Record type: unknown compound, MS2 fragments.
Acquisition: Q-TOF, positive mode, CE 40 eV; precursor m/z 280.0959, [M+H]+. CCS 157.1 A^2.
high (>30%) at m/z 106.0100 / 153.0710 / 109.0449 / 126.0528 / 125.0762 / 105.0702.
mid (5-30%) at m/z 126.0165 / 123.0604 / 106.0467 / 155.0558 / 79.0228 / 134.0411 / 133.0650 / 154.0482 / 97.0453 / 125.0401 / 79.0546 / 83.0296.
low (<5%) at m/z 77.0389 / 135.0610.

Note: [M+H]+ assumed; M = 280.0959 - 1.0073 = 279.0886 Da.
Of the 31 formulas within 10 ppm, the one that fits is C12H13F4NO2 (+1.4 ppm, RDBE 5).
Main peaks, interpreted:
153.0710 C9H10FO+, loss of C3H4F3NO
126.0528 C4H7F3N+, loss of C8H7FO2
125.0762 C8H10F+, loss of C4H4F3NO2
109.0449 C7H6F+, loss of C5H8F3NO2; fluorobenzyl
106.0100 C3H2F2NO+, loss of C9H12F2O
Here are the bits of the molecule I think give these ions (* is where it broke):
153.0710 *C(C)Oc1cc(C)ccc1F
109.0449 *c1cc(C)ccc1F
We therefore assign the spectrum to Cc1ccc(F)c(OC(C)C(=O)NCC(F)(F)F)c1, a compound of formula C12H13F4NO2.
